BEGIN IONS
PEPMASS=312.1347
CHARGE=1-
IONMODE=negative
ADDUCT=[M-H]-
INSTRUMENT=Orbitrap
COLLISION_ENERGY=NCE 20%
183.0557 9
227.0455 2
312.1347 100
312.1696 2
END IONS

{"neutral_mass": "313.1426", "precursor_ion": "C17H18N3O3-", "formula": "C17H19N3O3", "rdbe": "10", "groups": "amide; benzene ring; pyridine; pyrrolidine", "smiles": "C1CN(C(=O)CNC(=O)c2c[nH]c3ccccc3c2=O)CC1C"}
